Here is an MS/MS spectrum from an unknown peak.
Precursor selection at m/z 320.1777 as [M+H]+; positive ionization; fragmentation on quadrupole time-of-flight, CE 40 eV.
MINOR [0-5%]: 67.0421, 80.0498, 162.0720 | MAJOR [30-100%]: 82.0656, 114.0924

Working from [M+H]+: M = 320.1777 - 1.0073 = 319.1704 Da.
22 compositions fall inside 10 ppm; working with C17H22FN3O2 (+2.6 ppm; RDBE 8).
Subformula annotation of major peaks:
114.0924 C6H12NO+, loss of C11H11FN2O
82.0656 C5H8N+, loss of C12H15FN2O2
67.0421 C4H5N+, loss of C13H18FN2O2
Possible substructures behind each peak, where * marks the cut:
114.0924 *C1CC(OC)CN1C
82.0656 *C1CC(*)N(C)C1
Everything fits COC1CC(C(=O)NCCc2c[nH]c3ccc(F)cc23)N(C)C1, a C17H22FN3O2 molecule.
